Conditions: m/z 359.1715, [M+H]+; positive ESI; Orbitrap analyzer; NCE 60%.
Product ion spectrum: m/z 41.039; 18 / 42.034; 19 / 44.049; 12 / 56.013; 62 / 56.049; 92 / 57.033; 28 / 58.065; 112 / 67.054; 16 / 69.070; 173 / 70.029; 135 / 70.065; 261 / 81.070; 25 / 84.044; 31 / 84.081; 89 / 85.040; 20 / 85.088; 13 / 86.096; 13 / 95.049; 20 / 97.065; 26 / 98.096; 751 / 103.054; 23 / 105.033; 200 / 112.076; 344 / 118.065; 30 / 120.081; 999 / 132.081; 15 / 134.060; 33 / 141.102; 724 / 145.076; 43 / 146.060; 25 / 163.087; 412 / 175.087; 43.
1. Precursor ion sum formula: C18H23N4O4+
2. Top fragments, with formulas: 163.087 C9H11N2O+; 141.102 C7H13N2O+; 120.081 C8H10N+; 112.076 C6H10NO+; 98.096 C6H12N+
3. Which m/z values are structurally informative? 105.033 = benzoyl
4. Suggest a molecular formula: C18H22N4O4
5. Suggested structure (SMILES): CCC1(CC)NC(=O)N(CC(=O)Nc2ccc3c(c2)C(=O)NCC3)C1=O
